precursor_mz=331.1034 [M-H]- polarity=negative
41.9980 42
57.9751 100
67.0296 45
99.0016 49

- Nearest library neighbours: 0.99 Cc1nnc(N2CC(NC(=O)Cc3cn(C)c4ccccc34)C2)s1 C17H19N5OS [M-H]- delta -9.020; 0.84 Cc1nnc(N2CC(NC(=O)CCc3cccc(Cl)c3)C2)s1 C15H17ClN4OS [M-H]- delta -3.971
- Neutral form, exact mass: 332.1107
- Formula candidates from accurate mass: C16H17FN4OS (-0.1 ppm), C16H23ClFO2P (-0.4 ppm), C14H19F2N2O3P (+1.6 ppm); 36 CHNOPSFCl formulas within 5 ppm
- Neutral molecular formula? C16H17FN4OS
- Give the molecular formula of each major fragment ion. 99.0016 C3H3N2S-; 67.0296 C3H3N2-; 41.9980 CNO-
- What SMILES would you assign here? Cc1nnc(N2CC(NC(=O)C3(c4ccc(F)cc4)CC3)C2)s1
- Any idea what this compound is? 1-(4-Fluorophenyl)-N-[1-(5-methyl-1,3,4-thiadiazol-2-yl)azetidin-3-yl]cyclopropane-1-carboxamide
- Instrument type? Orbitrap ID-X
- CE: NCE 60
